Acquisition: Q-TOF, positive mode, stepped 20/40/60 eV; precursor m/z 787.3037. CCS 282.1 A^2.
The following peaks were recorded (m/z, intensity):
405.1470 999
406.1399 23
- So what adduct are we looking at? [2M+Na]+
- Deduce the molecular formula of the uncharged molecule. C19H22N6OS
- Interpreted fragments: 405.1470 C19H22N6NaOS+
